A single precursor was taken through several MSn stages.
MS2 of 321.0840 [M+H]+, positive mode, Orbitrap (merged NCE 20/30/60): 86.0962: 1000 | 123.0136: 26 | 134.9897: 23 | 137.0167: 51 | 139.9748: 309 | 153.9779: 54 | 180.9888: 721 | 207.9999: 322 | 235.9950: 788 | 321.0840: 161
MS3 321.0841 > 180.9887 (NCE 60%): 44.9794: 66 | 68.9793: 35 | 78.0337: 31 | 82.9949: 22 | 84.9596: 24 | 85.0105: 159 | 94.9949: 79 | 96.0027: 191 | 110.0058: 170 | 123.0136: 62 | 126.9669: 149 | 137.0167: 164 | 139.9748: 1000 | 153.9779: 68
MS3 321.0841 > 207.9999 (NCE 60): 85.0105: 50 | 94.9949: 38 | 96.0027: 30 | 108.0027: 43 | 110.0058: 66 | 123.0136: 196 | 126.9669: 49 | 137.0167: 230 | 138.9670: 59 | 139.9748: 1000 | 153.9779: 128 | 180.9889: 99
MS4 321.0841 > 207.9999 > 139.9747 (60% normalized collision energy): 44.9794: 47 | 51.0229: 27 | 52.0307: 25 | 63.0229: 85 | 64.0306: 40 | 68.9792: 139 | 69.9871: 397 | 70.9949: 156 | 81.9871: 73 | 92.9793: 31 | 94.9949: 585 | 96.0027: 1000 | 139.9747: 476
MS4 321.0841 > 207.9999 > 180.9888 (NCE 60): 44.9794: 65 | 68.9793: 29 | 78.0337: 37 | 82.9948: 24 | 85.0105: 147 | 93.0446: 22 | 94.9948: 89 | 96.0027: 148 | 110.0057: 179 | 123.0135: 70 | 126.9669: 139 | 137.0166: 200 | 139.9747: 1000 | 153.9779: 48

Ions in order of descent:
C14H17N4OS2+ -(C6H11NO)-> C8H6N3S2+ -(CHN)-> C7H5N2S2+
Formula	C14H16N4OS2
Smiles	Oc1c(C(c2ccsc2)N2CCCCC2)sc2ncnn12
